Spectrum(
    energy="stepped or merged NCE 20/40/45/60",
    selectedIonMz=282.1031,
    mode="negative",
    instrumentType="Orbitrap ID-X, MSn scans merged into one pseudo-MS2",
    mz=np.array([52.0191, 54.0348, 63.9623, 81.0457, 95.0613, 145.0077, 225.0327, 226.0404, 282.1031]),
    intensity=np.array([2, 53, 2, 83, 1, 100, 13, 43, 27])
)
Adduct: [M-H]-
Candidate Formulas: C11H17N5O2S (+0.3 ppm), C10H19ClFN3O3 (+1.7 ppm), C19H13N3 (-2.0 ppm), C9H19FN3O4P (+2.3 ppm), C8H15F2N5O4 (+4.1 ppm); 10 CHNOPSFCl formulas within 5 ppm
Formula: C11H17N5O2S
Smiles: Cn1nccc1S(=O)(=O)Nc1cnn(C(C)(C)C)c1
Name: N-(1-tert-butyl-1H-pyrazol-4-yl)-1-methyl-1H-pyrazole-5-sulfonamide
